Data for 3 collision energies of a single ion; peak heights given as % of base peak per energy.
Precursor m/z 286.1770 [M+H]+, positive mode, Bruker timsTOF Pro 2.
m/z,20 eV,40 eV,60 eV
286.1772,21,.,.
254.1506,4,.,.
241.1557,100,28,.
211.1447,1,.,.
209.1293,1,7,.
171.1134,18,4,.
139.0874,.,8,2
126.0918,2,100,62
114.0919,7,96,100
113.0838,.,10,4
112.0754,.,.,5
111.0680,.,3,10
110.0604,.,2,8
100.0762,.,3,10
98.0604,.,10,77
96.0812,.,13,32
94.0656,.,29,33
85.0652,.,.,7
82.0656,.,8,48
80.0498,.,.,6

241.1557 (C12H21N2O3+) dominates at low energy and 114.0919 (C6H12NO+) at high energy.
1. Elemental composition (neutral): C13H23N3O4
2. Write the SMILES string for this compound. COCC1(C(N)=O)CCCN1CC(=O)N1CCOCC1
